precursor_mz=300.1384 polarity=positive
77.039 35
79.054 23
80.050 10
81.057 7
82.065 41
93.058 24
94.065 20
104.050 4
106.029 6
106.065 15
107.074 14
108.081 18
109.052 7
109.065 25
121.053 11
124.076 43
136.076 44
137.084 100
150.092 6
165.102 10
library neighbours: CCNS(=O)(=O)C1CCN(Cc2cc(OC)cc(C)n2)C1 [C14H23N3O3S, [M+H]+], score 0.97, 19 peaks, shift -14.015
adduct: [M+H]+
candidate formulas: C13H21N3O3S (+2.5 ppm), C13H21F4NS (-6.6 ppm), C15H22ClNO3 (+7.7 ppm); 30 CHNOPSFCl formulas within 10 ppm
formula: C13H21N3O3S
fragments: 137.084 C8H11NO+; 136.076 C8H10NO+; 124.076 C7H10NO+; 108.081 C7H10N+; 94.065 C6H8N+; 93.058 C6H7N+; 82.065 C5H8N+; 77.039 C6H5+
smiles: CNS(=O)(=O)C1CCN(Cc2cc(OC)cc(C)n2)C1
instrument: Bruker timsTOF Pro 2
collision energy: 60 eV
ccs: 163.8
